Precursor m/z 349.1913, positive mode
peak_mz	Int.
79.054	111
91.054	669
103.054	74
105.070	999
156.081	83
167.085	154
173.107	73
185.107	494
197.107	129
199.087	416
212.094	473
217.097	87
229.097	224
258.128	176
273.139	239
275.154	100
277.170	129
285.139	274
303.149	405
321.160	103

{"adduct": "[M+H]+", "candidate_formulas": "C22H24N2O2 (+0.7 ppm), C15H24N8S (-1.3 ppm), C19H28ClF3 (+2.5 ppm); 21 CHNOPSFCl formulas within 5 ppm", "formula": "C22H24N2O2", "precursor_ion": "C22H25N2O2+", "groups": "ester; benzene ring; pyridine", "smiles": "CCOC(=O)c1cnc2c(C)cc(C)cc2c1NCCc1ccccc1", "instrument": "Orbitrap ID-X", "collision_energy": "NCE 60"}
